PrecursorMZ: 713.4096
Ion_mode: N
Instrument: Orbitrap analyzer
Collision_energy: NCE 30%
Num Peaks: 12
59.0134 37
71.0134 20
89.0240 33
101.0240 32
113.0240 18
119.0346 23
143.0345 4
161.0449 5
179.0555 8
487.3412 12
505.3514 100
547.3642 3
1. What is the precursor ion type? [M+HCOO]-
2. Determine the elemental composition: C36H60O11
3. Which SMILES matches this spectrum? CC(CCC(O)C(C)(C)O)C1CCC2(C)C3CCC4C(C)(C(=O)OC5OC(CO)C(O)C(O)C5O)C(O)CC(O)C45CC35CCC12C
